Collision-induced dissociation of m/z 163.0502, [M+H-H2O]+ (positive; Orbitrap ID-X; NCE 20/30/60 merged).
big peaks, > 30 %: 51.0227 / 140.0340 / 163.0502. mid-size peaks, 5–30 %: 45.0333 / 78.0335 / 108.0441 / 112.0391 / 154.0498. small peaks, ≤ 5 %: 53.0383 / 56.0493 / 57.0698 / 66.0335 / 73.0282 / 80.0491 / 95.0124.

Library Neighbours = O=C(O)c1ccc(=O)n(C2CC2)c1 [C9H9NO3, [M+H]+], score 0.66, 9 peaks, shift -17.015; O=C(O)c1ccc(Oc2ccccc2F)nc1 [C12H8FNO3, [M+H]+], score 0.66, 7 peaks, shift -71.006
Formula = C8H8N2O3
Smiles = C(=O)(O)c1ccc(C(=O)NC)nc1
